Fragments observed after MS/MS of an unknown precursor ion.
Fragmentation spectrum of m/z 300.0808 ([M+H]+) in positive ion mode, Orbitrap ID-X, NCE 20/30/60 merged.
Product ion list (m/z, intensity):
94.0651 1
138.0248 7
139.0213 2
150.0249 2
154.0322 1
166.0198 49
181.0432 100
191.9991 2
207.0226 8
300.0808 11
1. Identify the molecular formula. C15H13N3O2S
2. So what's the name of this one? Frentizole
3. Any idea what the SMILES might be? COc1ccc2nc(NC(=O)Nc3ccccc3)sc2c1
